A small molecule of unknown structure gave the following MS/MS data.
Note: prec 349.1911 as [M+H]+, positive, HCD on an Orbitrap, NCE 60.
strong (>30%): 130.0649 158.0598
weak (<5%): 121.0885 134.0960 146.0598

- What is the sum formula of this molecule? C22H24N2O2
- Assigned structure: CCCC(=O)N(Cc1cc2ccccc2[nH]c1=O)c1ccc(C)c(C)c1
